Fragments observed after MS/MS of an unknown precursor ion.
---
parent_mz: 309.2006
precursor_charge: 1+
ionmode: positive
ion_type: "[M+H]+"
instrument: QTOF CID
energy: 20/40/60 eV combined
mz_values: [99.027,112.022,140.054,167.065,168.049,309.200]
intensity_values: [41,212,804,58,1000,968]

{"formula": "C17H28N2OS", "smiles": "Cc1nc(CCCC(=O)NC2CCC(C(C)C)CC2)cs1", "name": "4-(2-methyl-1,3-thiazol-4-yl)-N-[4-(propan-2-yl)cyclohexyl]butanamide"}
